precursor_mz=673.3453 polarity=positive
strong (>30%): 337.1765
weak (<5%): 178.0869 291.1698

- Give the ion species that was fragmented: [2M+H]+
- Neutral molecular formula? C17H24N2O5
- Candidate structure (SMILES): CC(C)Cc1cc(C(=O)NC(C(=O)O)C2CCCOC2)cc(O)n1
- Compound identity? 2-{[2-hydroxy-6-(2-methylpropyl)pyridin-4-yl]formamido}-2-(oxan-3-yl)acetic acid
- Instrument: Bruker timsTOF Pro 2
- CE: 40 eV
- CCS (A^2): 259.6
